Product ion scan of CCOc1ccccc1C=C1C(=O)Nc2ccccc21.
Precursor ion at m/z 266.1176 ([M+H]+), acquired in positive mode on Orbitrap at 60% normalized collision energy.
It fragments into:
strong (>30%): 107.0492 165.0700 192.0810 220.0760
medium (5-30%): 79.0542 95.0491 117.0573 132.0445 144.0808 160.0759 191.0732 210.0916
